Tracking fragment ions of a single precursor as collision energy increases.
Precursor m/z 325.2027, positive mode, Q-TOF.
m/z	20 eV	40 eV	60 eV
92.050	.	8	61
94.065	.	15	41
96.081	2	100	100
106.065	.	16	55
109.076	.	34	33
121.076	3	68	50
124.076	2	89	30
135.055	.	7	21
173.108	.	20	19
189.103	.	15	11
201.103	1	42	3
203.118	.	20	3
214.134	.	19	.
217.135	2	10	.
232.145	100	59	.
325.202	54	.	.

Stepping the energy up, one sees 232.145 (C13H18N3O+) lose its lead to 96.081 (C6H10N+).
ADDUCT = [M+H]+
FORMULA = C19H24N4O
SMILES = Cc1ccc(NC(=O)C2CCN(CCc3ccncc3)CC2)nc1
NAME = N-(5-methylpyridin-2-yl)-1-[2-(pyridin-4-yl)ethyl]piperidine-4-carboxamide
